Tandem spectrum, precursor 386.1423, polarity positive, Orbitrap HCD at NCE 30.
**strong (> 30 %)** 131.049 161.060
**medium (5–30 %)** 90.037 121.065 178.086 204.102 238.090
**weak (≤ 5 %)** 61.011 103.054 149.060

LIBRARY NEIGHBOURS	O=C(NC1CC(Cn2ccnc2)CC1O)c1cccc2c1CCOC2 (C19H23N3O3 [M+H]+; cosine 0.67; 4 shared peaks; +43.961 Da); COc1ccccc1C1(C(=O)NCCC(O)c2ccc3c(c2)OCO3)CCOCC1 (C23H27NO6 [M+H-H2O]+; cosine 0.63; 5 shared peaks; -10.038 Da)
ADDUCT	[M+H]+
NEUTRAL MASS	385.1348
FORMULA	C21H23NO4S
PRECURSOR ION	C21H24NO4S+
RDBE	11
SMILES	COc1ccccc1CC(=O)N1CCSC(c2ccc3c(c2)OCO3)CC1
